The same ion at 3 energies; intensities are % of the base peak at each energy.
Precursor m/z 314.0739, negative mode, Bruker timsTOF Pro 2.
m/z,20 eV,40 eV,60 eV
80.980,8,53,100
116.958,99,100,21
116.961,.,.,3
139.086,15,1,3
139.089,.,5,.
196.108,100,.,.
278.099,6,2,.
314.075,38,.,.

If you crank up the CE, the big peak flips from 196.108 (C9H14N3O2-) to 80.980 (C4HS-).
Question: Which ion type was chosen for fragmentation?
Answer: [M-H]-
Question: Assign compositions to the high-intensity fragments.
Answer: 196.108 C9H14N3O2-, 116.958 C4H2ClS-, 80.980 C4HS-
Question: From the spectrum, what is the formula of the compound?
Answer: C13H18ClN3O2S
Question: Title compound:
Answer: 5-chloro-N-{1-[(methylcarbamoyl)methyl]piperidin-4-yl}thiophene-2-carboxamide
Question: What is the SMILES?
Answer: CNC(=O)CN1CCC(NC(=O)c2ccc(Cl)s2)CC1
